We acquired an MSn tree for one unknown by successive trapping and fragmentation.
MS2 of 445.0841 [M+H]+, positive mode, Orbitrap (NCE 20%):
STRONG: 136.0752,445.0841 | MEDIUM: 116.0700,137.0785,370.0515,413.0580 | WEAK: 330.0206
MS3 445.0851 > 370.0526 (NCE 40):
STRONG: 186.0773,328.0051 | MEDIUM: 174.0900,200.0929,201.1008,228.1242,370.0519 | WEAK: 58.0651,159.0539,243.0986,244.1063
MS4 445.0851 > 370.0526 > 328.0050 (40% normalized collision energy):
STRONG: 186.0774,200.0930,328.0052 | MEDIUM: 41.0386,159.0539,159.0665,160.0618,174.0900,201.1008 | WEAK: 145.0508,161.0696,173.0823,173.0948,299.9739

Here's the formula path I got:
C15H22IN6O2+ -(C2H5NO2)-> C13H17IN5+ -(C3H6)-> C10H11IN5+
1. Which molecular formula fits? C15H21IN6O2
2. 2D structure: c1(-c2cn(C(C)C)nc2I)ccnc(NCC(C)NC(=O)OC)n1
